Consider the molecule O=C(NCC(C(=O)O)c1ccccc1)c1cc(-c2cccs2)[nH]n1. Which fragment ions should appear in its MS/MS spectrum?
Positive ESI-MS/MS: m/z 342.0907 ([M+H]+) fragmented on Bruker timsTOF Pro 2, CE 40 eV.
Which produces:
195.0229; 2.1
177.0125; 100.0
122.0085; 2.2
121.0111; 5.4
103.0547; 17.1
